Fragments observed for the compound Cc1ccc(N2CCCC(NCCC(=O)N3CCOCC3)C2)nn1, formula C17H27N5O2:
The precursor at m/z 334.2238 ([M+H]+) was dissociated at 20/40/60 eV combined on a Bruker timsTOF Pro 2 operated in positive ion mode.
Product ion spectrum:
93.045 29 C5H5N2+
95.060 32 C5H7N2+
107.060 26 C6H7N2+
122.071 216 C6H8N3+
134.072 95 C7H8N3+
147.080 22
148.087 239 C8H10N3+
176.119 999 C10H14N3+
193.145 206 C10H17N4+
205.145 151 C11H17N4+
247.156 21 C13H19N4O+
334.224 621 C17H28N5O2+
CCS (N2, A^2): 180.9
